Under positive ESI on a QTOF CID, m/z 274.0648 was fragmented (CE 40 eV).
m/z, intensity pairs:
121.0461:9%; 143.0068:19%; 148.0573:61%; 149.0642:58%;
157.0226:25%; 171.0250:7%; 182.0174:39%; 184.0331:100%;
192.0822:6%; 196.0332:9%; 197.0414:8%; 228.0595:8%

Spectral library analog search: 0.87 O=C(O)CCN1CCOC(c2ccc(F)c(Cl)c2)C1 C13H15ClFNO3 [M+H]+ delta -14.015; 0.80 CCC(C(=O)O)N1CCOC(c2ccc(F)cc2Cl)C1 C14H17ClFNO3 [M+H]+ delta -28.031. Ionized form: [M+H]+. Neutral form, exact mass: 273.0568. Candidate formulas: C11H5F2N7 (+0.3 ppm), C21H7N (-1.2 ppm), C7H17Cl2N5S (-2.4 ppm), C12H13ClFNO3 (+2.7 ppm), C10H10ClF2N5 (-6.4 ppm); 35 CHNOPSFCl formulas within 10 ppm. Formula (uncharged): C12H13ClFNO3. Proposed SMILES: C1COC(c2ccc(F)c(Cl)c2)CN1CC(=O)O. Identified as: 2-[2-(3-chloro-4-fluorophenyl)morpholin-4-yl]acetic acid.
